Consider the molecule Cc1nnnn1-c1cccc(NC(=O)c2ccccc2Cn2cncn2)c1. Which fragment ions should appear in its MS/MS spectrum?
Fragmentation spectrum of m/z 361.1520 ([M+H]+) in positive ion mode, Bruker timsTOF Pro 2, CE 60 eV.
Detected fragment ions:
180.081 -> 100; 159.056 -> 38; 77.039 -> 35; 132.044 -> 34; 186.066 -> 29; 208.077 -> 25; 90.034 -> 24; 220.088 -> 23
CCS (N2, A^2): 180.8
